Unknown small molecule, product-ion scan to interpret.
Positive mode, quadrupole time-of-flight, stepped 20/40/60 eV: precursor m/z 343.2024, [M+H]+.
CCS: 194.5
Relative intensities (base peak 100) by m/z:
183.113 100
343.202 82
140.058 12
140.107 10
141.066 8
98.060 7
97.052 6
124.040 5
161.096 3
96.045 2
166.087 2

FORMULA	C20H26N2O3
SMILES	CC(C)Cc1nc(C)c(C(=O)NC2CC(C)(C)Oc3ccccc32)o1
